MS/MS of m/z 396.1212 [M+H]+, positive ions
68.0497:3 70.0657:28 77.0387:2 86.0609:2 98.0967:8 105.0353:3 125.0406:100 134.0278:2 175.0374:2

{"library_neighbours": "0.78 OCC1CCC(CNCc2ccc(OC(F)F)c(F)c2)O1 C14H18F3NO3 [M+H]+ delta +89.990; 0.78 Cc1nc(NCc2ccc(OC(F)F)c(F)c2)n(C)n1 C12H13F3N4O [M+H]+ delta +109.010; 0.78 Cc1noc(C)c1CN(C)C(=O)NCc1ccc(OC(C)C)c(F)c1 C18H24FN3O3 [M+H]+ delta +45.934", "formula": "C15H20F3N3O4S", "diagnostic_ions": "77.0387 = phenyl; 70.0657 = pyrrolinium (proline/pyrrolidine immonium)", "rdbe": "6", "smiles": "CCNS(=O)(=O)C1CCN(C(=O)NCc2ccc(OC(F)F)c(F)c2)C1", "instrument": "Bruker timsTOF Pro 2", "collision_energy": "60 eV", "ccs": "187.2"}
